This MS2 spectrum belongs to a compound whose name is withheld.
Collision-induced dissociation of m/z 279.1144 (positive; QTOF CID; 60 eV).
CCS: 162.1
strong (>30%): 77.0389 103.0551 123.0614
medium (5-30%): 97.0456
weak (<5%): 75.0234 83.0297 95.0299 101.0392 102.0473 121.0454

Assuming [M+H]+, subtracting the adduct gives 279.1144 - 1.0073 = 278.1071 Da for the neutral.
Of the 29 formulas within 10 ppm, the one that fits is C14H15FN2O3 (+1.6 ppm, RDBE 8).
Fragment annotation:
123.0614 C8H8F+, loss of C6H8N2O3
121.0454 C8H6F+, loss of C6H10N2O3
97.0456 C6H6F+, loss of C8H10N2O3
77.0389 C6H5+, loss of C8H11FN2O3; phenyl
Observed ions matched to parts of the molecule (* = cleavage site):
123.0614 *Cc1cc(C)ccc1F
121.0454 *Cc1cc(C)ccc1F
97.0456 *c1ccc(F)c(*)c1
So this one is 2-({[(2-fluoro-5-methylphenyl)methyl](methyl)amino}methyl)-1,3-oxazole-4-carboxylic acid, C14H15FN2O3, with SMILES Cc1ccc(F)c(CN(C)Cc2nc(C(=O)O)co2)c1.
